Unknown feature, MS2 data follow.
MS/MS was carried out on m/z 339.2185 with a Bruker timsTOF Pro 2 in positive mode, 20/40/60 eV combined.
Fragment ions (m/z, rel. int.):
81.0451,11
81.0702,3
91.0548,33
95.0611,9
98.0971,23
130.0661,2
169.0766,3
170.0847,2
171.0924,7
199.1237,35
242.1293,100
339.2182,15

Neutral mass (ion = [M+H]+): 339.2185 - 1.0073 = 338.2112 Da.
Formula: C20H26N4O, +1.7 ppm, RDBE 10 (one of 25 candidates at 10 ppm).
Can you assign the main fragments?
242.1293 C14H16N3O+, loss of C6H11N
199.1237 C13H15N2+, loss of C7H12N2O
98.0971 C6H12N+, loss of C14H15N3O
95.0611 C5H7N2+, loss of C15H20N2O
91.0548 C7H7+, loss of C13H20N4O; benzyl/tropylium
81.0451 C4H5N2+, loss of C16H22N2O
What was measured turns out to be O=C(NCc1nccn1CCCc1ccccc1)N1CC2CCC1C2, i.e. C20H26N4O.
